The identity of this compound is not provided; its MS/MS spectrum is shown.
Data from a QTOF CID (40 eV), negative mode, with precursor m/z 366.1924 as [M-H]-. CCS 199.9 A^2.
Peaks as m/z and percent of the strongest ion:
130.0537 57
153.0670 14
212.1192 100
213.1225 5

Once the [M-H]- adduct is accounted for, M = 366.1924 + 1.0073 = 367.1997 Da.
Elemental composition C20H25N5O2 (-3.1 ppm, RDBE 11), picked from 33 formulas within 10 ppm.
Assigned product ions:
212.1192 C13H14N3-, loss of C7H10N2O2
153.0670 C7H9N2O2-, loss of C13H15N3
130.0537 C8H6N2-, loss of C12H18N3O2
Conclusion: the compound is c1cc2cn[nH]c2cc1CN1CCCCC1c1nnc(C2CCOCC2)o1, formula C20H25N5O2.
